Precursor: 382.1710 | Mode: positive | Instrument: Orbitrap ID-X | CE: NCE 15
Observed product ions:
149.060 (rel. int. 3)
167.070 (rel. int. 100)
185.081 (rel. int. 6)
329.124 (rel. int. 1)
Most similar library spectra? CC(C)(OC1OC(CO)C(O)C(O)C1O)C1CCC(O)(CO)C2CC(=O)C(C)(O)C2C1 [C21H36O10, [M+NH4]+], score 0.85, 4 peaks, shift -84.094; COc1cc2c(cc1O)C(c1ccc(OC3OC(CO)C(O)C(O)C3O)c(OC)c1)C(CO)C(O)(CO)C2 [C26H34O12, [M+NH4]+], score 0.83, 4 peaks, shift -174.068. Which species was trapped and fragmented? [M+NH4]+. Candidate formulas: C15H24O10 (+0.6 ppm), C13H26F2O7S (+1.2 ppm), C16H20N4O6 (-3.0 ppm), C11H24Cl2F2N6O (+4.1 ppm); 47 CHNOPSFCl formulas within 5 ppm. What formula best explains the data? C15H24O10. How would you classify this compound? Lipids and lipid-like molecules > Prenol lipids > Terpene glycosides. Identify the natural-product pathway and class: Terpenoids; Monoterpenoids. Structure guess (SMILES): CC1(O)CC(O)C2(O)C=COC(OC3OC(CO)C(O)C(O)C3O)C12. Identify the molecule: Harpagide. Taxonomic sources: Scrophularia ningpoensis, Harpagophytum procumbens, Ajuga reptans, Ajuga decumbens, among others.
